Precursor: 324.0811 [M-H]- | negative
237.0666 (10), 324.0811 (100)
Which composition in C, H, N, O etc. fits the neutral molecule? C17H15N3O2S. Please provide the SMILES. CCc1nnc(NC(=O)c2ccc(Oc3ccccc3)cc2)s1. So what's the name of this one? N-(5-ethyl-1,3,4-thiadiazol-2-yl)-4-phenoxybenzamide. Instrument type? Orbitrap ID-X. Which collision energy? NCE 20%.
